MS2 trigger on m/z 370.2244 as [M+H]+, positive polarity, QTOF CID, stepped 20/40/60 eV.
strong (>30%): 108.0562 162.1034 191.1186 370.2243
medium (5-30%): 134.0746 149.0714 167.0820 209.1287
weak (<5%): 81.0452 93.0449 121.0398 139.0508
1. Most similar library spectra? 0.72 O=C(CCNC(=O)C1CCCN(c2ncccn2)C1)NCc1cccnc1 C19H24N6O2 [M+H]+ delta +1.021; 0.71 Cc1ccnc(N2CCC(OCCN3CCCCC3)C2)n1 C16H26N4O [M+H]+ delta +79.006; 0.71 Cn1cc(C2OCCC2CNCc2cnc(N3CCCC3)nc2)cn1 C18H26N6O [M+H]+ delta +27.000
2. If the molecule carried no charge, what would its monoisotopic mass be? 369.2165
3. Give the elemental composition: C20H27N5O2
4. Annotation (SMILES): CCCN(CC)c1ccc(C(=O)OC2CCN(c3cccnn3)CC2)cn1
